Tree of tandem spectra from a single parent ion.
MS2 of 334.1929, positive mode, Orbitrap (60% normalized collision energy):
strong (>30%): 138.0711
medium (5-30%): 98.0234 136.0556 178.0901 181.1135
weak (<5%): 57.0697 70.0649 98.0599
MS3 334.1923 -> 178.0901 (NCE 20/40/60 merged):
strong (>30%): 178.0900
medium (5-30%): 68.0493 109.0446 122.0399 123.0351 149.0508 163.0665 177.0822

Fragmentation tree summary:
C18H25FN3O2+ -(C8H14NO2)-> C10H11FN2+
adduct	[M+H]+
formula	C18H24FN3O2
smiles	C1(=O)C(N2CCN(c3ccc(F)cc3)CC2)CC(=O)N1CC(C)C
